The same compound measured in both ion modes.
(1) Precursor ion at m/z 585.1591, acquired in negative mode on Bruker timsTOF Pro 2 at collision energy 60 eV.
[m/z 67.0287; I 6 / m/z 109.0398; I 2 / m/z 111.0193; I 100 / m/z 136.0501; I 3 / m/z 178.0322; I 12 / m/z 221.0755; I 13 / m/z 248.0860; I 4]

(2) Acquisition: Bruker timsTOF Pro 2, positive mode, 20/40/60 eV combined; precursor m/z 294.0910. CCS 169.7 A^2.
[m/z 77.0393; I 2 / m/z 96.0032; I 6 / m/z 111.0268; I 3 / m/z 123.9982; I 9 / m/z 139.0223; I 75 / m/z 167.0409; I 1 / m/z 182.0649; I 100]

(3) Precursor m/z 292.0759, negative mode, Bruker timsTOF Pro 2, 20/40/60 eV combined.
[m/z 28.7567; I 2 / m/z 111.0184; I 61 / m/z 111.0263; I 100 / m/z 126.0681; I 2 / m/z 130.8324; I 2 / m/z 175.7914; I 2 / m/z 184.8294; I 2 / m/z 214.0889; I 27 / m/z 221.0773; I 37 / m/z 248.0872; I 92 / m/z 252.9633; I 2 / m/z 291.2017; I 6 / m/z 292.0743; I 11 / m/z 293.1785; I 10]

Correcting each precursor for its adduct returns 293.0832 from 585.1591 as [2M-H]-, 293.0837 from 294.0910 as [M+H]+, 293.0832 from 292.0759 as [M-H]-.
1. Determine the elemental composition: C13H15N3O3S
2. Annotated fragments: from the [M+H]+ precursor, 182.0649 C9H12NOS+; 139.0223 C7H7OS+; 96.0032 C5H4S+
3. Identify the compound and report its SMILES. CCc1ccc(C(=O)NCCn2cnc(C(=O)O)c2)s1
